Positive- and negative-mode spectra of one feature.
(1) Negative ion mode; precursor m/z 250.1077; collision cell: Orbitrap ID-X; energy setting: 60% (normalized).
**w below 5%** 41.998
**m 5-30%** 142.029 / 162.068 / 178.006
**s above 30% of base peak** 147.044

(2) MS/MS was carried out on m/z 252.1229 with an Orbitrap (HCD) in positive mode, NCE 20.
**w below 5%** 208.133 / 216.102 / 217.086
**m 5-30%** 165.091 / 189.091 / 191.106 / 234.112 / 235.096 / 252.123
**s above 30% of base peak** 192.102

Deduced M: 251.1150 from 250.1077 as [M-H]-, 251.1156 from 252.1229 as [M+H]+.
Q: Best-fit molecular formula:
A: C13H17NO4
Q: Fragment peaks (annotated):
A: from the [M+H]+ precursor, 234.112 C13H16NO3+, 192.102 C11H14NO2+, 191.106 C12H15O2+, 189.091 C12H13O2+, 165.091 C10H13O2+
Q: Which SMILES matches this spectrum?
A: COc1cc2c(cc1OC)C(CC(=O)O)NCC2
